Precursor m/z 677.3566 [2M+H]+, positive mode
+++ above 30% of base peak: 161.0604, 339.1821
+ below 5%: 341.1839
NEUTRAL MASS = 338.1743
FORMULA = C19H22N4O2
PRECURSOR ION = C38H45N8O4+
FRAGMENTS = 339.1821 C19H23N4O2+; 161.0604 C10H9O2+
SMILES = C=CCOc1ccc(C(=O)N2CCC(Nc3cccnn3)CC2)cc1
INSTRUMENT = Bruker timsTOF Pro 2
COLLISION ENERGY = stepped 20/40/60 eV
CCS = 266.1
